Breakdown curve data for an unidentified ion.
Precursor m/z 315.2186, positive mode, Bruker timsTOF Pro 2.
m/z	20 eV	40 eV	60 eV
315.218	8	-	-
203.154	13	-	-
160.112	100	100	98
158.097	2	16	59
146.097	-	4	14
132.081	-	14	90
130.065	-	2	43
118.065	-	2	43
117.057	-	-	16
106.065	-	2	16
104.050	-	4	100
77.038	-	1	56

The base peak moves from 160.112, C11H14N+, at the lowest energy to 104.050, C7H6N+, at the highest.
ADDUCT: [M+H]+
FORMULA: C18H26N4O
SMILES: CC(C)c1nnc(CN(C)C2CCCN(c3ccccc3)C2)o1
NAME: N-methyl-1-phenyl-N-{[5-(propan-2-yl)-1,3,4-oxadiazol-2-yl]methyl}piperidin-3-amine
